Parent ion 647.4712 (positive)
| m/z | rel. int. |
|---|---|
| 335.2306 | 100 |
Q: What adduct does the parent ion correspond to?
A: [2M+Na]+
Q: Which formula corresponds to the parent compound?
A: C17H32N2O3
Q: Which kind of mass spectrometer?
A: Bruker timsTOF Pro 2
Q: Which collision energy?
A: stepped 20/40/60 eV
Q: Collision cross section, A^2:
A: 271.4
